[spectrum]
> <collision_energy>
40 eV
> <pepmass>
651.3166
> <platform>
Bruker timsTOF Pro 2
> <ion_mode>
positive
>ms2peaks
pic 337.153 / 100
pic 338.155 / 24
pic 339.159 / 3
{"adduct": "[2M+Na]+", "formula": "C18H22N2O3", "precursor_ion": "C36H44N4NaO6+", "fragments": "337.153 C18H22N2NaO3+"}
